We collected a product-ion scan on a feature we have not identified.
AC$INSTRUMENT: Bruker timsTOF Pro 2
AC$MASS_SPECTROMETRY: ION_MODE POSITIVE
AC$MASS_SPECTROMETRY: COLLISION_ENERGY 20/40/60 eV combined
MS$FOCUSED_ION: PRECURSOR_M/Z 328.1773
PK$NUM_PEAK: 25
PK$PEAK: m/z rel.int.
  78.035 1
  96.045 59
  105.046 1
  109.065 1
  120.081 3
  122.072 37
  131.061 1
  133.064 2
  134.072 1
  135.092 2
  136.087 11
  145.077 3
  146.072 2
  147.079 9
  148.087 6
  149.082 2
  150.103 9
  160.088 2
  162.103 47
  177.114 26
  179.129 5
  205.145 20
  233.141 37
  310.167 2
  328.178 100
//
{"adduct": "[M+H]+", "neutral_mass": "327.1695", "precursor_ion": "C17H22N5O2+", "fragments": "233.141 C12H17N4O+; 177.114 C9H13N4+; 162.103 C9H12N3+; 122.072 C6H8N3+; 96.045 C5H6NO+", "formula": "C17H21N5O2", "rdbe": "10", "groups": "amide, aniline nitrogen, pyridine, piperidine, pyrimidine", "name": "1-[3-(2-aminopyrimidin-4-yl)piperidin-1-yl]-2-(pyridin-3-yloxy)propan-1-one", "smiles": "n1c(C2CCCN(C(=O)C(C)Oc3cccnc3)C2)ccnc1N"}
